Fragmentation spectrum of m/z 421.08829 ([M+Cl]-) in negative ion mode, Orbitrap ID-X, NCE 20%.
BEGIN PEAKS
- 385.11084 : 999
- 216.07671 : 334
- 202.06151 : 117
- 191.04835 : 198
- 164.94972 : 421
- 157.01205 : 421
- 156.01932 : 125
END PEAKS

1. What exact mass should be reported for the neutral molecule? 386.1190
2. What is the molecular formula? C19H16F2N4O3
3. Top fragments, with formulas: 385.11084 C19H15F2N4O3-; 202.06151 C10H8N3O2-
4. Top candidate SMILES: C(NC(=O)Cn1cc(-c2nc(C3CC3)no2)ccc1=O)c1ccc(F)cc1F
